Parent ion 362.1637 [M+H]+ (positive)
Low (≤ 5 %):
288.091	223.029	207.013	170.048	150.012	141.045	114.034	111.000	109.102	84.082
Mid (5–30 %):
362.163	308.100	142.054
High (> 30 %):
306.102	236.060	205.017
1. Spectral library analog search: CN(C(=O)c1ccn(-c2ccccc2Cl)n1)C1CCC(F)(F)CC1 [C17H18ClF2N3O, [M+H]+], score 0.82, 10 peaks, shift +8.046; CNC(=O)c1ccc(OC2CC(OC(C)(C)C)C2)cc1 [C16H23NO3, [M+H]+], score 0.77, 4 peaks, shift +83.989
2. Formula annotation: C19H24ClN3O2
3. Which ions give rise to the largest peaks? 306.102 C15H17ClN3O2+, 236.060 C11H11ClN3O+, 205.017 C10H6ClN2O+
4. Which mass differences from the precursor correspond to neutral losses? C4H8 (butene) to 306.102
5. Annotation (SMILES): CN(C(=O)c1ccn(-c2ccc(Cl)cc2)n1)C1CC(OC(C)(C)C)C1
6. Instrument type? Bruker timsTOF Pro 2
7. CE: stepped 20/40/60 eV
8. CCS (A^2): 286.3
